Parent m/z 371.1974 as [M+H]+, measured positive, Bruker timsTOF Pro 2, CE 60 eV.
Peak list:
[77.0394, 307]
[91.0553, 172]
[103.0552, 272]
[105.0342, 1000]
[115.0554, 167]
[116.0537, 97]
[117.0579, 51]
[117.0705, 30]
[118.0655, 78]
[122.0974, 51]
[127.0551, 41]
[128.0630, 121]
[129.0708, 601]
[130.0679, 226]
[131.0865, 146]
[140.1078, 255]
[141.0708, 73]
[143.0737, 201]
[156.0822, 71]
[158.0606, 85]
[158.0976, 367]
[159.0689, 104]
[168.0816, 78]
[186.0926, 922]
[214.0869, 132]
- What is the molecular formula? C21H26N2O4
- Annotation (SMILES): O=C(O)CCC1CCCCN1C(=O)CCCc1ncc(-c2ccccc2)o1
